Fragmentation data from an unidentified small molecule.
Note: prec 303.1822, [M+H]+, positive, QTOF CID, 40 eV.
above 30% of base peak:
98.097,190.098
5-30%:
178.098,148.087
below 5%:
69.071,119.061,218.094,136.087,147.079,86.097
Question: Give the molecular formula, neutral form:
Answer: C16H22N4O2
Question: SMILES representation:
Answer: c1(C)c(-c2ccc(C)o2)n[nH]c1NC(=O)CN1CC(C)(C)C1
